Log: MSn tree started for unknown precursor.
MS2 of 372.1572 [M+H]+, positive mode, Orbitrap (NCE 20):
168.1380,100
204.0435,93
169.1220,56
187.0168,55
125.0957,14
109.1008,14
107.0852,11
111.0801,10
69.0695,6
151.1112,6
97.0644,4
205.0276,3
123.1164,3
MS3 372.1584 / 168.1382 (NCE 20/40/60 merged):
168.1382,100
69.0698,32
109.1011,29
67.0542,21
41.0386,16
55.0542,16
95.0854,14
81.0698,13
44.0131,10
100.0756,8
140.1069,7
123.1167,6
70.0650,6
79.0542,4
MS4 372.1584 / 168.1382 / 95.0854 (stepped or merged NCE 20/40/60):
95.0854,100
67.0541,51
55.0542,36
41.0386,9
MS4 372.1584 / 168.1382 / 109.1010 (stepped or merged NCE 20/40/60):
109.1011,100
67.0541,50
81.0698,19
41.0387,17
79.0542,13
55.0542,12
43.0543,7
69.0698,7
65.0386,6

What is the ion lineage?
C16H26N3O5S+, minus C6H8N2O4S gives C10H18NO+, minus C3H7NO gives C7H11+
C16H26N3O5S+, minus C6H8N2O4S gives C10H18NO+, minus C2H5NO gives C8H13+
formula	C16H25N3O5S
smiles	CC(C)C1CC(CC(=O)NS(=O)(=O)c2cnn3c2OCCC3)CCO1
